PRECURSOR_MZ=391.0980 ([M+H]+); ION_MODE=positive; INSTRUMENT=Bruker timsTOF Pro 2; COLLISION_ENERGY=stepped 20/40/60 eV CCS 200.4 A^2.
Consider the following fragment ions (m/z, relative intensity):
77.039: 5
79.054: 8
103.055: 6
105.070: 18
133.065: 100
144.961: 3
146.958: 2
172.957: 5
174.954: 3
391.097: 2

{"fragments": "172.957 C7H3Cl2O+, 144.961 C6H3Cl2+, 133.065 C9H9O+, 105.070 C8H9+, 103.055 C8H7+, 79.054 C6H7+, 77.039 C6H5+", "diagnostic_ions": "77.039 = phenyl", "formula": "C20H20Cl2N2O2", "smiles": "CCc1ccc(C(=O)N2CCN(C(=O)c3ccc(Cl)c(Cl)c3)CC2)cc1"}
